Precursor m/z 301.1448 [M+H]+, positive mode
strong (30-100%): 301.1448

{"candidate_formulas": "C19H16N4 (+0.1 ppm), C9H14F2N10 (+1.4 ppm), C8H21FN6O3S (-1.5 ppm), C8H19ClF2N8 (-4.7 ppm); 18 CHNOPSFCl formulas within 5 ppm", "formula": "C19H16N4", "instrument": "Orbitrap ID-X", "collision_energy": "NCE 20"}
